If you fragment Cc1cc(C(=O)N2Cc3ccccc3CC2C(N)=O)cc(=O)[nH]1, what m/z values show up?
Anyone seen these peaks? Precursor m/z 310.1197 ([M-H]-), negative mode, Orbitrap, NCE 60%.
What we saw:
41.998 : 100 [CNO-]
66.034 : 5 [C4H4N-]
80.050 : 26 [C5H6N-]
107.037 : 2 [C6H5NO-]
108.045 : 58 [C6H6NO-]
115.055 : 6 [C9H7-]
130.066 : 3 [C9H8N-]
133.040 : 4 [C7H5N2O-]
136.040 : 6 [C7H6NO2-]
158.061 : 6 [C10H8NO-]
184.040 : 3 [C11H6NO2-]
